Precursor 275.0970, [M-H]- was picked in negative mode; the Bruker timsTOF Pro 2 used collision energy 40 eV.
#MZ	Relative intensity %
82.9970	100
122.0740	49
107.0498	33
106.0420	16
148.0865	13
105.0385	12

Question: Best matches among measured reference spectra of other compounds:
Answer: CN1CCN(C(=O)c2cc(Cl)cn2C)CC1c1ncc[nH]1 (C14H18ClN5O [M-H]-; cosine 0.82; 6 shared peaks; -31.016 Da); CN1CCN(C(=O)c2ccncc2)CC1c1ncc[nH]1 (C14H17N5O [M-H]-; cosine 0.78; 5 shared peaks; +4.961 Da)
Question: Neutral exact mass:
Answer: 276.1045
Question: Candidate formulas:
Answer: C13H16N4OS (-0.7 ppm), C11H18FN2O3P (+1.3 ppm), C14H17N2O2P (+5.5 ppm), C11H21N2O2PS (-6.7 ppm); 26 CHNOPSFCl formulas within 10 ppm
Question: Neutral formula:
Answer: C13H16N4OS
Question: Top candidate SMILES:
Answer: CN1CCN(C(=O)c2cccs2)CC1c1ncc[nH]1
Question: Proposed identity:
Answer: 2-(1H-imidazol-2-yl)-1-methyl-4-(thiophene-2-carbonyl)piperazine
